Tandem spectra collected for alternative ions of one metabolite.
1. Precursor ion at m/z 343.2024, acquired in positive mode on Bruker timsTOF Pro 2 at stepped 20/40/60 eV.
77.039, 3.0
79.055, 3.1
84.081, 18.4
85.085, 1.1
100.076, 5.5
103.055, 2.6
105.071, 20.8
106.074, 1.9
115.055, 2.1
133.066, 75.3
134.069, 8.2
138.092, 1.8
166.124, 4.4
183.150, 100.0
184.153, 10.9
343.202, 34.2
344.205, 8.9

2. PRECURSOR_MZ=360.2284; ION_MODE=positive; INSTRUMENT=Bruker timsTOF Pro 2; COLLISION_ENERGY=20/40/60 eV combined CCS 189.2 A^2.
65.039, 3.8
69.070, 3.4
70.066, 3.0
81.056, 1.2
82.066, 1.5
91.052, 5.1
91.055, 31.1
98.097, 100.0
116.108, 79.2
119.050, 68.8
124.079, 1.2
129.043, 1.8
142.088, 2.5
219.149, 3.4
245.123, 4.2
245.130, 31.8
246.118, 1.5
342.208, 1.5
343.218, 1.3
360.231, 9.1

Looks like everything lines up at 342.1951 from 343.2024 as [M+H]+; 342.1946 from 360.2284 as [M+NH4]+ neutral.
Molecular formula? C20H26N2O3
Product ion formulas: from the [M+NH4]+ precursor, 245.130 C14H17N2O2+, 119.050 C8H7O+, 98.097 C6H12N+, 91.055 C7H7+, 65.039 C5H5+
Structure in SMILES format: c1ccc2c(c1O)C(C(=O)N1CCC(N3CCCCC3=O)CC1)CC2
